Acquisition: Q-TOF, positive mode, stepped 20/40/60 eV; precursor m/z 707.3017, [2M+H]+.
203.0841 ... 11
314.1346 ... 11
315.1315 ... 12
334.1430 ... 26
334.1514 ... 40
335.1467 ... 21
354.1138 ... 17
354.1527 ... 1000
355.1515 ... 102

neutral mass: 353.1463
formula: C16H18F3N5O
